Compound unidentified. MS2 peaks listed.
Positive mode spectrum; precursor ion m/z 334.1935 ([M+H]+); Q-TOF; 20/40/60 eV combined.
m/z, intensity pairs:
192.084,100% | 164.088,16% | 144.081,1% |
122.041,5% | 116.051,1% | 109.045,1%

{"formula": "C18H24FN3O2", "smiles": "CC1(C)NC(=O)CCC1NC(=O)c1ccc(N2CCCC2)c(F)c1"}
